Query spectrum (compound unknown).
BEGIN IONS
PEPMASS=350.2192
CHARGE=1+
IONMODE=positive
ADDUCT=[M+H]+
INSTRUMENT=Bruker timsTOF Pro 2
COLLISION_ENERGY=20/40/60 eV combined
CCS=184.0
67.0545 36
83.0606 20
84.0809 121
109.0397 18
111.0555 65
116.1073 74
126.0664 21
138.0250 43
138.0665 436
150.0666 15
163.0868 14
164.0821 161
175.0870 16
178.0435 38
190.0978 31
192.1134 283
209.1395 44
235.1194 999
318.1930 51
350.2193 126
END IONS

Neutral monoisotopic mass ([M+H]+): 350.2192 - 1.0073 = 349.2119 Da
Q: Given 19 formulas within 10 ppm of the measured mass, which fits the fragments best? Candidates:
C17H27N5O3 +1.5 ppm, 97%
C15H29F2N5S +2.1 ppm, 56%
C15H32N3O4P -3.2 ppm, 58%
C15H26F3N5O +8.5 ppm, 76%
Most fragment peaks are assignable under C17H27N5O3, so it is kept (+1.5 ppm, RDBE 7).
Diagnostic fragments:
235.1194 C11H15N4O2+, loss of C6H13NO
192.1134 C10H14N3O+, loss of C7H14N2O2
164.0821 C8H10N3O+, loss of C9H18N2O2
138.0665 C6H8N3O+, loss of C11H20N2O2
116.1073 C6H14NO+, loss of C11H14N4O2
111.0555 C5H7N2O+, loss of C12H21N3O2
84.0809 C5H10N+, loss of C12H18N4O3; tetrahydropyridinium (piperidine type)
Fragment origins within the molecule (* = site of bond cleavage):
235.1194 *C(=O)NC1CCN(c2nccn(C)c2=O)CC1
192.1134 *C1CCN(c2nccn(C)c2=O)CC1
116.1073 *NCC1(OC)CCC1
111.0555 *c1nccn(C)c1=O
Assigned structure n1(C)ccnc(N2CCC(NC(=O)NCC3(OC)CCC3)CC2)c1=O; molecular formula C17H27N5O3.
